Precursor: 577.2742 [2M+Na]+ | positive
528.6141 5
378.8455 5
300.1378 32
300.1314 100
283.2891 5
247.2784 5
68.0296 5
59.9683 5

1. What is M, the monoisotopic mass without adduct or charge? 277.1426
2. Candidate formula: C14H19N3O3
3. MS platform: Bruker timsTOF Pro 2
4. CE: 40 eV
5. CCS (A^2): 231.4
